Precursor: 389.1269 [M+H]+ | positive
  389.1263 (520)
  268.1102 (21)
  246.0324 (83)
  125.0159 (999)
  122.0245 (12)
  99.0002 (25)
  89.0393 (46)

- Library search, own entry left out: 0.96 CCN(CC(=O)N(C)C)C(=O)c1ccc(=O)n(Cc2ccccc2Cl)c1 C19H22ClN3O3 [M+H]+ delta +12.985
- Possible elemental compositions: C20H21ClN2O4 (+1.6 ppm), C21H17ClN6 (-1.8 ppm), C13H15F3N8O3 (-5.9 ppm); 152 CHNOPSFCl formulas within 10 ppm
- Which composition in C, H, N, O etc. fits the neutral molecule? C20H21ClN2O4
- Which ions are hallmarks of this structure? 125.0159 = chlorobenzyl
- Functional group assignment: carboxylic acid; amide; benzene ring; pyridine; piperidine; aryl chloride
- Translate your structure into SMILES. c1cc(C(=O)N2CC(C(=O)O)CCC2C)cn(Cc2ccccc2Cl)c1=O
- Which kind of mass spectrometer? Bruker timsTOF Pro 2
- CE: 20/40/60 eV combined
- Collision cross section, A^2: 188.3
